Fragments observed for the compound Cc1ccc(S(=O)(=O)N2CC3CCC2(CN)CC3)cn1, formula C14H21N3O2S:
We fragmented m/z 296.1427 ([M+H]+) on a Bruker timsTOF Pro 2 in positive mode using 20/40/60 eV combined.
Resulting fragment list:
mz,intensity,formula
77.039,6,C6H5+
79.055,16,C6H7+
91.055,13,C7H7+
92.050,74,C6H6N+
107.086,27,C8H11+
124.113,36,C8H14N+
156.012,34,C6H6NO2S+
173.039,19,
185.039,100,C7H9N2O2S+
267.117,6,C13H19N2O2S+
279.117,70,C14H19N2O2S+
296.143,81,C14H22N3O2S+
